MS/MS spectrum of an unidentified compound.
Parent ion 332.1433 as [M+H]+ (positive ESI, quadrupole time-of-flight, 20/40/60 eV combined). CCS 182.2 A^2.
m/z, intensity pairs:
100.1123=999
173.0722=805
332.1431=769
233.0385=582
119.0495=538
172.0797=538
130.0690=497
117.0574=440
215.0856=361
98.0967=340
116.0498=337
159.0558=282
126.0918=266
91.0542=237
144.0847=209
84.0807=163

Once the [M+H]+ adduct is accounted for, M = 332.1433 - 1.0073 = 331.1360 Da.
Within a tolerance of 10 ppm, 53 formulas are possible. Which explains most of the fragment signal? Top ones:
C14H22FN3O3S -1.7 ppm, 87%
C17H21N3O2S +1.7 ppm, 100%
C12H22ClN7S +4.3 ppm, 88%
Record: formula C17H21N3O2S; mass accuracy +1.7 ppm; RDBE 9; chosen by fragment support.
What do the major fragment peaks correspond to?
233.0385 C11H9N2O2S+, loss of C6H13N
172.0797 C8H14NOS+, loss of C9H8N2O
159.0558 C9H7N2O+, loss of C8H15NOS
144.0847 C7H14NS+, loss of C10H8N2O2
130.0690 C6H12NS+, loss of C11H10N2O2
126.0918 C7H12NO+, loss of C10H10N2OS
100.1123 C6H14N+, loss of C11H8N2O2S
98.0967 C6H12N+, loss of C11H10N2O2S
91.0542 C7H7+, loss of C10H15N3O2S
Rough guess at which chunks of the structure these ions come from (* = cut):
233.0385 *C(=O)CSc1nnc(-c2ccccc2C)o1
172.0797 *SCC(=O)N1CCC(C)CC1
159.0558 *c1nnc(-c2ccccc2C)o1
126.0918 *C(=O)N1CCC(C)CC1
Spectrum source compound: Cc1ccccc1-c1nnc(SCC(=O)N2CCC(C)CC2)o1, C17H21N3O2S.
